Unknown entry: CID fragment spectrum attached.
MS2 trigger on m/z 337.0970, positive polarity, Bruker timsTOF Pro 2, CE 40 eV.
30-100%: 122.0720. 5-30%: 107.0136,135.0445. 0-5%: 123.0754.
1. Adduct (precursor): [M+H]+
2. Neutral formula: C14H16N4O4S
3. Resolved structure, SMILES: O=S(=O)(NC1CCCn2ncnc21)c1cccc2c1OCCO2
4. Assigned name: N-{5H,6H,7H,8H-[1,2,4]triazolo[1,5-a]pyridin-8-yl}-2,3-dihydro-1,4-benzodioxine-5-sulfonamide
